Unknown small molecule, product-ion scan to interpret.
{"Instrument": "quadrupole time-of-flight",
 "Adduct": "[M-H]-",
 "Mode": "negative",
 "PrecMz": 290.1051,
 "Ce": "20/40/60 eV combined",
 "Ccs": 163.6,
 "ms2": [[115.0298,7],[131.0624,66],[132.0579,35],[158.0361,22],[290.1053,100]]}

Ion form [M-H]-; neutral M computed as 290.1051 + 1.0073 = 291.1124.
Of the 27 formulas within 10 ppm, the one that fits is C16H13N5O (+1.3 ppm, RDBE 13).
Top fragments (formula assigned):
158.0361 C8H4N3O-, loss of C8H8N2
132.0579 C7H6N3-, loss of C9H6N2O
131.0624 C8H7N2-, loss of C8H5N3O
115.0298 C7H3N2-, loss of C9H9N3O
Possible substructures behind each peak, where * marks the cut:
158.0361 *C(=O)c1cnn2ccc(C)nc12
132.0579 *c1cnn2ccc(C)nc12
131.0624 *Nc1cc(C#N)ccc1C
115.0298 *Nc1cc(C#N)ccc1*
Conclusion: N-(5-cyano-2-methylphenyl)-5-methylpyrazolo[1,5-a]pyrimidine-3-carboxamide, C16H13N5O, Cc1ccn2ncc(C(=O)Nc3cc(C#N)ccc3C)c2n1.
